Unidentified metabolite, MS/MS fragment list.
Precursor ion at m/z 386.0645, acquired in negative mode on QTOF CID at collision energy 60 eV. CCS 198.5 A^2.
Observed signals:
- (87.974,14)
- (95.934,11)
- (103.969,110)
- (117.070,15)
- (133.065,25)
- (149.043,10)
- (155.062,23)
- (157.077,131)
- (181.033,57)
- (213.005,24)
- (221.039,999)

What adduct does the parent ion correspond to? [M-H]-. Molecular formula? C18H17N3O3S2. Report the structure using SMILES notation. c1(OC)ccc(-c2nnc(NS(=O)(=O)c3ccc4c(c3)CCC4)s2)cc1.
